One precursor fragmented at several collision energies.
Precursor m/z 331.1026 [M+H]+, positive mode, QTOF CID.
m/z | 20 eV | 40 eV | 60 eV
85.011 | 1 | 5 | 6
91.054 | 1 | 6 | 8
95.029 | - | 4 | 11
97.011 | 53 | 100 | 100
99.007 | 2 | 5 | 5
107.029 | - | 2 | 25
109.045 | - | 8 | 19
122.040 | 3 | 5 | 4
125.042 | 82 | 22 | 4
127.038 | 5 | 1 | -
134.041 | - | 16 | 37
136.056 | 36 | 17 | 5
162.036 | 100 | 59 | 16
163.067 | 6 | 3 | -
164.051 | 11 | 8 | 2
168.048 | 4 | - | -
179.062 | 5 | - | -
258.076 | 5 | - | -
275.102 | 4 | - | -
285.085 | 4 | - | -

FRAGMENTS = 125.042 C7H9S+, 109.045 C7H6F+, 97.011 C5H5S+, 95.029 C6H4F+
FORMULA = C16H15FN4OS
SMILES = CC(CNC(=O)c1cn(-c2ccc(F)cc2)nn1)c1ccsc1
